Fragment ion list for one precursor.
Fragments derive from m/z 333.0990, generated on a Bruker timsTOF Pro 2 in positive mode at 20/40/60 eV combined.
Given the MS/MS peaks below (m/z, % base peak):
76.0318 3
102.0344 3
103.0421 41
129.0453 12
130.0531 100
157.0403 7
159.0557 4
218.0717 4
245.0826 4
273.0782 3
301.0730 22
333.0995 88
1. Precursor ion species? [M+H]+
2. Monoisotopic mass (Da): 332.0909
3. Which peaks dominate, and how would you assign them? 301.0730 C17H9N4O2+, 159.0557 C9H7N2O+, 157.0403 C9H5N2O+, 130.0531 C8H6N2+, 129.0453 C8H5N2+
4. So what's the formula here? C18H12N4O3
5. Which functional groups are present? ester, methoxy, benzene ring, pyridine
6. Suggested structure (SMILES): c1(C(=O)OC)cccc(-c2noc(-c3ccnc4ccncc34)n2)c1
7. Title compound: methyl 3-[5-(1,6-naphthyridin-4-yl)-1,2,4-oxadiazol-3-yl]benzoate
